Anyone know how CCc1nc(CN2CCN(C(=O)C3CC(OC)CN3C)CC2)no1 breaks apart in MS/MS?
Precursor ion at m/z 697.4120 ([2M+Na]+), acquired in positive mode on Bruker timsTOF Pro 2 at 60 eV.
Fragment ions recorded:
MZ	Height
82.0658	10
113.1078	3
114.0925	100
240.1716	12
360.2017	28
